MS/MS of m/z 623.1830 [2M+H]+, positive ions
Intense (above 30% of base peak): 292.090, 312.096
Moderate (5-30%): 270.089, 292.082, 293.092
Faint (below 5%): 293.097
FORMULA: C14H12F3N3O2
INSTRUMENT: Bruker timsTOF Pro 2
COLLISION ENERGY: 20 eV
CCS: 222.8
